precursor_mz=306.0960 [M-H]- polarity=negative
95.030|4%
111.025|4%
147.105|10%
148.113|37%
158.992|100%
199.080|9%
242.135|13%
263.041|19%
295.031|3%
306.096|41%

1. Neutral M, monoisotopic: 307.1042
2. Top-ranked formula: C16H18FNO2S
3. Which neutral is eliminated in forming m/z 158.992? C10H13N
4. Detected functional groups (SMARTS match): aniline nitrogen, sulfonamide, benzene ring, aryl fluoride
5. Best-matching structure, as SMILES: CCCCc1ccc(NS(=O)(=O)c2ccc(F)cc2)cc1
6. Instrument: Orbitrap ID-X
7. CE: 45% (normalized)
